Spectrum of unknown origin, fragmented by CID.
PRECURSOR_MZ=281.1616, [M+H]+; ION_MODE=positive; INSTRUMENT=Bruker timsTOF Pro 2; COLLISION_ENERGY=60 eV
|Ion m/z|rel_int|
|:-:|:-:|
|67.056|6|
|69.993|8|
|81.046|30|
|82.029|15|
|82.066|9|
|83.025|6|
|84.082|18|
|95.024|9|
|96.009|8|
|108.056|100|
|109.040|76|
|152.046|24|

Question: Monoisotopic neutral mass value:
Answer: 280.1535
Question: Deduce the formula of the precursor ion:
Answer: C13H21N4O3+
Question: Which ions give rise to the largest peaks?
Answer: 109.040 C5H5N2O+; 108.056 C5H6N3+; 81.046 C4H5N2+
Question: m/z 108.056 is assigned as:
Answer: C5H6N3+
Question: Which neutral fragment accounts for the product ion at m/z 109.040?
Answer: C8H16N2O2
Question: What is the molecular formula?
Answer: C13H20N4O3
Question: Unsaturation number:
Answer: 6
Question: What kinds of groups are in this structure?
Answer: methoxy, urea, pyrrolidine, pyrimidine
Question: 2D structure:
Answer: CCOCC1CCN(C(=O)Nc2ccnc(OC)n2)C1
